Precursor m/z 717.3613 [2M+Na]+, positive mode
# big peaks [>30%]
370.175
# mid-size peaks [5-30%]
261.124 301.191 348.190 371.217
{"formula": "C18H25N3O4", "groups": "amide; piperidine; morpholine", "smiles": "Cc1nc(C2CC2)oc1C(=O)N1CCCCC1C(=O)N1CCOCC1", "instrument": "Bruker timsTOF Pro 2", "collision_energy": "40 eV", "ccs": "269.7"}
